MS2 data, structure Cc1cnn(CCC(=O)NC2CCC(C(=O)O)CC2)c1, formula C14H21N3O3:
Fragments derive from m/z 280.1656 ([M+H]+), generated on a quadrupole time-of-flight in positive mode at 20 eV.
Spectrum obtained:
large: 137.0716 / 198.1131 / 280.1663. medium: 83.0613 / 127.0763 / 152.1076.
CCS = 171.3
